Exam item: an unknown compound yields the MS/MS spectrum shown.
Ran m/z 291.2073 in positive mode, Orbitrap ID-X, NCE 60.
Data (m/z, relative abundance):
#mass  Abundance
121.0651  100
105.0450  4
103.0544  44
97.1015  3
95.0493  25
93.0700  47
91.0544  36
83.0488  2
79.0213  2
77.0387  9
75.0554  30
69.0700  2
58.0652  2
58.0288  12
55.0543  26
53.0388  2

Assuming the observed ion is [M+H]+, M is 291.2073 - 1.0073 = 290.2000 Da.
We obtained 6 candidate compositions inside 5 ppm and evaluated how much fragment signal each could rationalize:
C10H26N8S -0.3 ppm, 24%
C14H27FN2O3 -1.9 ppm, 23%
C17H26N2O2 +2.1 ppm, 99%
C12H27ClN6 +5.0 ppm, 39%
Checked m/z 75.0554 again - fits C2H7N2O+ under C17H26N2O2, nothing fits under C12H27ClN6.
Chosen: C17H26N2O2. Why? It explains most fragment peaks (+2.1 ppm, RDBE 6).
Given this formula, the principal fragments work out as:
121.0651 C8H9O+, loss of C9H18N2O
103.0544 C8H7+, loss of C9H20N2O2
95.0493 C6H7O+, loss of C11H20N2O
93.0700 C7H9+, loss of C10H18N2O2
91.0544 C7H7+, loss of C10H20N2O2; benzyl/tropylium
77.0387 C6H5+, loss of C11H22N2O2; phenyl
75.0554 C2H7N2O+, loss of C15H20O
58.0288 C2H4NO+, loss of C15H23NO
55.0543 C4H7+, loss of C13H20N2O2
Each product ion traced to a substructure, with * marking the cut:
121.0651 *C(C)c1cccc(O)c1
103.0544 *c1cccc(C(*)C)c1
95.0493 *c1cccc(O)c1
77.0387 *c1cccc(*)c1
Pretty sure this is C(C)(c1cccc(O)c1)N(C)C(=O)NC1CCCCCC1 - formula checks out as C17H26N2O2.
